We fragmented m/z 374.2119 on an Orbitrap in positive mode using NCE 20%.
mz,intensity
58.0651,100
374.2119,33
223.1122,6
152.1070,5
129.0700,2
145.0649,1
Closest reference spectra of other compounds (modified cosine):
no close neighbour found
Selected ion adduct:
[M+H]+
Formula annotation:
C25H27NO2
Assign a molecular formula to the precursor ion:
C25H28NO2+
Annotate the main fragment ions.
223.1122 C16H15O+, 152.1070 C9H14NO+, 58.0651 C3H8N+
Neutral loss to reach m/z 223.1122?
C9H13NO
Predicted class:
Stilbenes
Biosynthetic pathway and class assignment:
Shikimates and Phenylpropanoids > Flavonoids
Structure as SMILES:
CCC(=C(c1ccc(O)cc1)c1ccc(OCCNC)cc1)c1ccccc1
Compound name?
Endoxifen
Reported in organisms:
Homo sapiens
